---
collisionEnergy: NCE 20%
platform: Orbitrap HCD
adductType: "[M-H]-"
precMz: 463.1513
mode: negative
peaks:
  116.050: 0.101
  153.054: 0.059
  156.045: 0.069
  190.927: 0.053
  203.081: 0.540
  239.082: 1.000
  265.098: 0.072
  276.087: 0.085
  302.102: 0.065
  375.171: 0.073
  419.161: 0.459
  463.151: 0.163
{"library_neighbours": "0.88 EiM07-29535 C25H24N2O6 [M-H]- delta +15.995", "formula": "C25H24N2O7", "precursor_ion": "C25H23N2O7-", "neutral_losses": "CO2 (carbon dioxide) to 419.161", "class": "Organic acids and derivatives > Carboxylic acids and derivatives", "groups": "carboxylic acid; amide; methoxy; benzene ring; indole", "smiles": "COc1cc(OC)c2c(C)c(CC(=O)NC(Cc3c[nH]c4ccccc34)C(=O)O)c(=O)oc2c1", "name": "EiM07-20344"}
